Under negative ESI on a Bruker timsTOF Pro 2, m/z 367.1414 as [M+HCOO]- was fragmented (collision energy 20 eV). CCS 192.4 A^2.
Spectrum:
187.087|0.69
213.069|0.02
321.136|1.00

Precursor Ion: C19H19N4O4-
Neutral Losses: CH2O2 (formic acid from the adduct) to 321.136
Formula: C18H18N4O2
Rdbe: 12
Smiles: c1cccc2c(CNC(=O)NCc3cccnc3)cc(OC)nc12
